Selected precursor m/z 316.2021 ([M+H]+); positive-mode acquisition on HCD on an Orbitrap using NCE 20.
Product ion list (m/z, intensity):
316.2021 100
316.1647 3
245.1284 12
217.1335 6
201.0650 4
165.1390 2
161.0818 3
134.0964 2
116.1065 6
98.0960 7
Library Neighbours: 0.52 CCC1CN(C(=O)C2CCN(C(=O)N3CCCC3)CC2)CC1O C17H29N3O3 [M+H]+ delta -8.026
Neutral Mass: 315.1947
Candidate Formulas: C9H27FN7O2P (+0.1 ppm), C18H25N3O2 (+0.5 ppm), C11H25N9S (-1.7 ppm), C8H23F2N9O2 (+1.7 ppm); 11 CHNOPSFCl formulas within 5 ppm
Formula: C18H25N3O2
Precursor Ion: C18H26N3O2+
Fragments: 245.1284 C14H17N2O2+; 217.1335 C13H17N2O+; 98.0960 C6H12N+
Smiles: CCc1ccnc(C(=O)N2CCC(C(=O)N3CCCC3)CC2)c1
